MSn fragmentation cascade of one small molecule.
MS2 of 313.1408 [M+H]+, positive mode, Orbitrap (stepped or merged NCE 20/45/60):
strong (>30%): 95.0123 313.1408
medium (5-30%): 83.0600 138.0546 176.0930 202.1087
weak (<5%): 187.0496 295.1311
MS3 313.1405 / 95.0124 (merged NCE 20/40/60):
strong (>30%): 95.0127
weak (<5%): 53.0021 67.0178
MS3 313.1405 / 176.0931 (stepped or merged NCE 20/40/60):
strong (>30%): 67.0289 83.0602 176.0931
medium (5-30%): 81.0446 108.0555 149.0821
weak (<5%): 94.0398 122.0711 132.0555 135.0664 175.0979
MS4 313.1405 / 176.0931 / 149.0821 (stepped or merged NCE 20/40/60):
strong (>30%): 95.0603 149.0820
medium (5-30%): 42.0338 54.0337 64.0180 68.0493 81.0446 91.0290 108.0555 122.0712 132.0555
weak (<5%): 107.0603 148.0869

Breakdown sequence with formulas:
C15H17N6O2+, minus C10H14N6 gives C5H3O2+
C15H17N6O2+, minus C7H7NO2 gives C8H10N5+, minus CHN gives C7H9N4+
{"formula": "C15H16N6O2", "smiles": "O=C(NCCNc1cc(-n2ccnc2C)ncn1)c1ccco1"}
